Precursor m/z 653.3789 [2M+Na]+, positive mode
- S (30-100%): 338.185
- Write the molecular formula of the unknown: C18H25N3O2
- Instrument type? Bruker timsTOF Pro 2
- Which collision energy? 60 eV
- CCS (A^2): 259.3
